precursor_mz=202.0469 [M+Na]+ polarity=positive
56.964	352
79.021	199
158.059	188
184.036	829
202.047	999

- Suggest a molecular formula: C9H9NO3
- For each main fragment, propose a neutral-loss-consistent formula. 184.036 C9H7NNaO2+
- State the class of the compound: Pyridines and derivatives
- SMILES: O=C(O)c1cc2c([nH]c1=O)CCC2
- MS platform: Orbitrap ID-X
- Which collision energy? stepped or merged NCE 20/30/60
